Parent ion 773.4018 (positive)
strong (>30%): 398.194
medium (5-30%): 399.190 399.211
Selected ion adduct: [2M+Na]+. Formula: C22H25N5O. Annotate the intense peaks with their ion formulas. 398.194 C22H25N5NaO+. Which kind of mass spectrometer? Bruker timsTOF Pro 2. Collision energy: 20 eV. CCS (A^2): 277.1.
